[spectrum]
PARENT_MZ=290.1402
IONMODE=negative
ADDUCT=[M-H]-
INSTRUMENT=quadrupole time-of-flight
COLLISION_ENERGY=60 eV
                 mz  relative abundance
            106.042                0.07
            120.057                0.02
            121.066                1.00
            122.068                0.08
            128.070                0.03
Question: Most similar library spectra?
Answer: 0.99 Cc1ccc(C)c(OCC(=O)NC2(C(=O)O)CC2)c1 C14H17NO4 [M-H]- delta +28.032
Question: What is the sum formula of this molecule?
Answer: C16H21NO4
Question: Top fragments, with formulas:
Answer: 121.066 C8H9O-; 106.042 C7H6O-
Question: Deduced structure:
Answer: Cc1ccc(C)c(OCC(=O)N2CCC(C(=O)O)CC2)c1
Question: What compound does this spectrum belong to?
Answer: 1-[2-(2,5-dimethylphenoxy)acetyl]piperidine-4-carboxylic acid
